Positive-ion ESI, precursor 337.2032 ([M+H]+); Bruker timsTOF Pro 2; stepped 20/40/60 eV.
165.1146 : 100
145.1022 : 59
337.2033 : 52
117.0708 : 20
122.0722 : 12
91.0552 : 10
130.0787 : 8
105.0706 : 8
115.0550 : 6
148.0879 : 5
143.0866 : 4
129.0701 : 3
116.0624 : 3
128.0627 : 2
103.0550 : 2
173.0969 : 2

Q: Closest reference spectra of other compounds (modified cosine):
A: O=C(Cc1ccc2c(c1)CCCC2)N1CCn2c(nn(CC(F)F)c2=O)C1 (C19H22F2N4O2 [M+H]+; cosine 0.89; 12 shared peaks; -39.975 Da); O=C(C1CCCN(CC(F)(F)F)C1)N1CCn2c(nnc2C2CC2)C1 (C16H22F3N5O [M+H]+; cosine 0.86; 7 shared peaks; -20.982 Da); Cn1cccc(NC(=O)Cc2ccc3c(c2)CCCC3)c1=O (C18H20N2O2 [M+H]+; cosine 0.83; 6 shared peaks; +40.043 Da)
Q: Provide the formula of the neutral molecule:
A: C20H24N4O
Q: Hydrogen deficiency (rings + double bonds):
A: 11
Q: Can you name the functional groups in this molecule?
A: amide, benzene ring, piperazine
Q: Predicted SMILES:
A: O=C(C1CCc2ccccc2CC1)N1CCN(c2cccnn2)CC1
